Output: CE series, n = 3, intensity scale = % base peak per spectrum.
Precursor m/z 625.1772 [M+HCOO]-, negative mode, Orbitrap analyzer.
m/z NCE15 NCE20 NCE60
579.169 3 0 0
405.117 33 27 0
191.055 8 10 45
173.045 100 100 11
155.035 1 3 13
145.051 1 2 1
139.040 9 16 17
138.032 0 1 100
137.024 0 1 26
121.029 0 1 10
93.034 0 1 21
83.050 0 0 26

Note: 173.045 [C7H9O5-] is the top peak at low CE, replaced by 138.032 [C7H6O3-] once the energy is high.
Elemental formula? C27H32O14
Elucidated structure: c1ccccc1C(=O)OCC1OC(Oc2ccc(O)cc2COC(=O)C2(O)C(O)CCC(O)C2O)C(O)C(O)C1O
